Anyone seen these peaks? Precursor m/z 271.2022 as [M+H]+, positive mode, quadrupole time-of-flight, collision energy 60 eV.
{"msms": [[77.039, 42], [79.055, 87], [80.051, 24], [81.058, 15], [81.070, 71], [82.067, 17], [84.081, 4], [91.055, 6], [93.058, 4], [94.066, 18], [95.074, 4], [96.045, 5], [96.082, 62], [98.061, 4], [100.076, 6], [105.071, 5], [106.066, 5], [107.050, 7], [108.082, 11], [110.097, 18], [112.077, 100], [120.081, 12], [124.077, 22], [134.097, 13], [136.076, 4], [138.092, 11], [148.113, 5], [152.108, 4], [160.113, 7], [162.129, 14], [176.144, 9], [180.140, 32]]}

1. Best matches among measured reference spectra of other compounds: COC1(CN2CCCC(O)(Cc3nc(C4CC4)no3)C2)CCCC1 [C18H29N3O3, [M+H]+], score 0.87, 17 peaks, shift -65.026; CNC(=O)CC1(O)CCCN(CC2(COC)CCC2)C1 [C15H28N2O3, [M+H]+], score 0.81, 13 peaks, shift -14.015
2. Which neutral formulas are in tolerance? C14H26N2O3 (+2.1 ppm), C12H23FN6 (-7.0 ppm), C14H26F4 (-7.9 ppm); 4 CHNOPSFCl formulas within 10 ppm
3. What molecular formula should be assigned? C14H26N2O3
4. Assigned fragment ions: 112.077 C6H10NO+; 81.070 C6H9+; 79.055 C6H7+
5. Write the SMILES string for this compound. COC1(CN2CCCC(O)(CC(N)=O)C2)CCCC1
6. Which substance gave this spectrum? 2-{3-hydroxy-1-[(1-methoxycyclopentyl)methyl]piperidin-3-yl}acetamide
